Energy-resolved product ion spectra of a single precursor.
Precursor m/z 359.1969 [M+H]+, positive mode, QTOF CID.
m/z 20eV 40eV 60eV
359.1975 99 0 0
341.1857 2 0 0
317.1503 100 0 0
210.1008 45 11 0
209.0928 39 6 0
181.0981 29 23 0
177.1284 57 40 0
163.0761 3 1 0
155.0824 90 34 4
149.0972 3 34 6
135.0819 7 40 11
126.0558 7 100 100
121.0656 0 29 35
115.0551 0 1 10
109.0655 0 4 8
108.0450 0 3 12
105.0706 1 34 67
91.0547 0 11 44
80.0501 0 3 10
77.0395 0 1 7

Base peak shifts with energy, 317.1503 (C17H21N2O4+) first, then 126.0558 (C6H8NO2+) at the top of the ramp.
1. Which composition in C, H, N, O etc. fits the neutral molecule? C20H26N2O4
2. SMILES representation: C1(c2cc(CO)on2)CN(C(=O)C(C)Oc2cc(C)ccc2C(C)C)C1
